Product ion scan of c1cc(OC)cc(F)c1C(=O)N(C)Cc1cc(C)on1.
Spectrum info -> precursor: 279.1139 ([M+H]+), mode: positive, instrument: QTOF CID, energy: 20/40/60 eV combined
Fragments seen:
# | Ion m/z | RelativeIntensity | ion
--- | --- | --- | ---
1 | 153.0353 | 1.000 | C8H6FO2+
2 | 110.0164 | 0.153 | C6H3FO+
3 | 97.0450 | 0.024 | C6H6F+
4 | 95.0291 | 0.110 | C6H4F+
5 | 82.0213 | 0.035 | C5H3F+
6 | 77.0385 | 0.056 | C6H5+
Ion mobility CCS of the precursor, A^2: 158.1
